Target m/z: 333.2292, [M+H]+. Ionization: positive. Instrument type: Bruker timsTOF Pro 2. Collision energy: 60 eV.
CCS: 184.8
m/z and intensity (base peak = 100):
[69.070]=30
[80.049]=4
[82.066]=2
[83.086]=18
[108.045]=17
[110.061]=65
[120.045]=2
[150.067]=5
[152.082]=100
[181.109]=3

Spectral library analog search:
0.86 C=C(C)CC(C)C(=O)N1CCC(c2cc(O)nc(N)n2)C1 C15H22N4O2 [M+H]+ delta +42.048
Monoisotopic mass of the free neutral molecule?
332.2212
Formula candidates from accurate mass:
C18H28N4O2 (+2.1 ppm), C13H26F2N8 (-8.8 ppm), C16H27F3N4 (+9.5 ppm); 14 CHNOPSFCl formulas within 10 ppm
Formula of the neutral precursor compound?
C18H28N4O2
Interpreted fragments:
152.082 C7H10N3O+, 110.061 C6H8NO+, 108.045 C6H6NO+, 83.086 C6H11+, 69.070 C5H9+
Structure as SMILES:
c1c(O)nc(N)nc1C1CCN(C(=O)C2CC(C)CC(C)(C)C2)C1
